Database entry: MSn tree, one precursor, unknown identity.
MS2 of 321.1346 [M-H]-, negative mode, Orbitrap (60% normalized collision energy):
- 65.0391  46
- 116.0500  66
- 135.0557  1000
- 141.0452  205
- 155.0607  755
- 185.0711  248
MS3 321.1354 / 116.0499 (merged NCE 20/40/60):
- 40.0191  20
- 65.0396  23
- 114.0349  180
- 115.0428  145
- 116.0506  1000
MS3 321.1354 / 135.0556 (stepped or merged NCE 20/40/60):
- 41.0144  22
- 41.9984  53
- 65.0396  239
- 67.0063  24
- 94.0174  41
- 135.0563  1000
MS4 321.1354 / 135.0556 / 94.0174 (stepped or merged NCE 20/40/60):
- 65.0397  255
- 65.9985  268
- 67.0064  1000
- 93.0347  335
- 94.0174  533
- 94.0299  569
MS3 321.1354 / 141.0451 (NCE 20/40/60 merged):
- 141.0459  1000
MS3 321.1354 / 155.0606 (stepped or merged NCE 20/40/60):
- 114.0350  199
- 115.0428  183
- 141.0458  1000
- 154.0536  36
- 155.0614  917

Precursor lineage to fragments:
C18H17N4O2-, minus C10H11N3O2 gives C8H6N-
C18H17N4O2-, minus C11H10N2O gives C7H7N2O-, minus C3H5 gives C4H2N2O-
C18H17N4O2-, minus C9H12N2O2 gives C9H5N2-
C18H17N4O2-, minus C8H10N2O2 gives C10H7N2-
1. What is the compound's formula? C18H18N4O2
2. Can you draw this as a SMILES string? O=C(NCCn1cnc(C2CC2)cc1=O)c1ccc2cc[nH]c2c1
